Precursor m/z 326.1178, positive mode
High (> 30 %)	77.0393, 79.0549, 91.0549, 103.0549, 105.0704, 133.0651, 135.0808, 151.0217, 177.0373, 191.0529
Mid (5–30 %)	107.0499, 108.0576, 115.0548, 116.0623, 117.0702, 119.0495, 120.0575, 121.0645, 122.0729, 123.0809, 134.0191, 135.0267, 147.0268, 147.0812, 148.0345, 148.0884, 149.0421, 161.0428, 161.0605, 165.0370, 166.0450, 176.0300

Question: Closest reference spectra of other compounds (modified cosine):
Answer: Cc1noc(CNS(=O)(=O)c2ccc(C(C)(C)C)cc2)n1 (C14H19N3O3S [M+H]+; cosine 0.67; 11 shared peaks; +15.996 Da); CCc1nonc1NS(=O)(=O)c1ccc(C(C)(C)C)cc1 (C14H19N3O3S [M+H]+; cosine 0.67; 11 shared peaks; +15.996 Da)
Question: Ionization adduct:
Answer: [M+H]+
Question: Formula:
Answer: C14H19N3O4S
Question: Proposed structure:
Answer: c1c(C)c(OC)cc(C(C)C)c1S(=O)(=O)Nc1nnc(C)o1
Question: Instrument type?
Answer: Bruker timsTOF Pro 2
Question: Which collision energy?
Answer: 60 eV
Question: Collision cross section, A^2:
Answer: 176.9
